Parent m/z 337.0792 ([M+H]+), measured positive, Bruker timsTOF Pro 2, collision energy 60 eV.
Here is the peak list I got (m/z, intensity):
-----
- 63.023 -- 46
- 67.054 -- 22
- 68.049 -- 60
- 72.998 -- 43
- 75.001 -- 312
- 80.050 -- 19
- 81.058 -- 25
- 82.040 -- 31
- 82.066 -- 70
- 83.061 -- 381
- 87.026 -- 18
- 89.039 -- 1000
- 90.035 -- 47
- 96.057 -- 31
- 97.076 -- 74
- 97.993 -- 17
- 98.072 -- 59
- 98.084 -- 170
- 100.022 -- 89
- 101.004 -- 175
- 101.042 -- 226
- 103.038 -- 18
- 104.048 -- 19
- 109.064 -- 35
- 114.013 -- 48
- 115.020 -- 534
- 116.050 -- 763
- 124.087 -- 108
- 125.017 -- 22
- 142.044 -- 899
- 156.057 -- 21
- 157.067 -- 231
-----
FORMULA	C14H16N4O2S2
GROUPS	aniline nitrogen; nitrile; sulfonamide; benzene ring
SMILES	Cc1cc(C#N)ccc1S(=O)(=O)Nc1nnc(C(C)(C)C)s1
